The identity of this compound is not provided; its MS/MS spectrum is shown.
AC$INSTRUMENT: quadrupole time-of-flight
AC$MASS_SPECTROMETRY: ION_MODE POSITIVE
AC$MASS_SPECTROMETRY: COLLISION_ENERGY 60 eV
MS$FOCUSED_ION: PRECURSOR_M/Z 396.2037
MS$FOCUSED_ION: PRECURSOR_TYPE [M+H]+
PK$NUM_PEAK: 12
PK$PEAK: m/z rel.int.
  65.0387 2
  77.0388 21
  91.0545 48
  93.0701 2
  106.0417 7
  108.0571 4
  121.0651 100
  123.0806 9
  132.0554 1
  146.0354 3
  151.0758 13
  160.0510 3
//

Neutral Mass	395.1957
Precursor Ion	C21H26N5O3+
Fragments	151.0758 C9H11O2+; 123.0806 C8H11O+; 121.0651 C8H9O+; 91.0545 C7H7+; 77.0388 C6H5+
Diagnostic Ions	121.0651 = methoxybenzyl; 91.0545 = benzyl/tropylium; 77.0388 = phenyl
Formula	C21H25N5O3
Rdbe	12
Groups	amide, methoxy, secondary amine, benzene ring, pyridine, pyrazole
Smiles	C(c1ccc(OC)cc1OC)n1ncc2cc(C(=O)N3CCCNCC3)cnc21
Name	1-{1-[(2,4-dimethoxyphenyl)methyl]-1H-pyrazolo[3,4-b]pyridine-5-carbonyl}-1,4-diazepane
